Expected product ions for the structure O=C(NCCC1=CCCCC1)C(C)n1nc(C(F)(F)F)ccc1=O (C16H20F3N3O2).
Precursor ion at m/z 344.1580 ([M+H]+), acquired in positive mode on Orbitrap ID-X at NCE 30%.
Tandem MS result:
[219.037,100](C8H6F3N2O2+) [191.043,75](C7H6F3N2O+) [109.101,35](C8H13+) [67.054,21](C5H7+) [126.128,11](C8H16N+) [165.027,9](C5H4F3N2O+)
